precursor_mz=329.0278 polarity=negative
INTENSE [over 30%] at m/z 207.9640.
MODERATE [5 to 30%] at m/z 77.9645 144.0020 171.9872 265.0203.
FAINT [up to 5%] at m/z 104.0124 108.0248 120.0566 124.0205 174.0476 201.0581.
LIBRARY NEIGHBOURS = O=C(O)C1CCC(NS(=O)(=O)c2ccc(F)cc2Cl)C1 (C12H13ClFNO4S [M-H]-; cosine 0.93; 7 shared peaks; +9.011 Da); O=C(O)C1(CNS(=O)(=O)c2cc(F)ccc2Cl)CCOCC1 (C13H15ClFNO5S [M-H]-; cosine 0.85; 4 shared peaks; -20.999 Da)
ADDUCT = [M-H]-
FORMULA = C12H12ClFN4O2S
FRAGMENTS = 265.0203 C10H6FN4O2S-, 207.9640 C6H4ClFNO2S-, 171.9872 C6H3FNO2S-, 77.9645 NO2S-
SMILES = O=S(=O)(NC1(c2nnc[nH]2)CCC1)c1ccc(F)cc1Cl
INSTRUMENT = Bruker timsTOF Pro 2
COLLISION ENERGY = 40 eV
CCS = 164.7
